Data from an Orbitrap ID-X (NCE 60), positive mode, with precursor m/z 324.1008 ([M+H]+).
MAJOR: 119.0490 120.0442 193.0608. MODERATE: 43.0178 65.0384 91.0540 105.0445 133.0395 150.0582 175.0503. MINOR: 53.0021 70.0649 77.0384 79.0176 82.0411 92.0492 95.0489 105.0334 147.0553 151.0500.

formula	C14H17N3O4S
rdbe	8
groups	amide; pyrrolidine; furan; pyrazole
smiles	Cc1ccc(-c2cc(C(=O)N3CCC(S(C)(=O)=O)C3)n[nH]2)o1
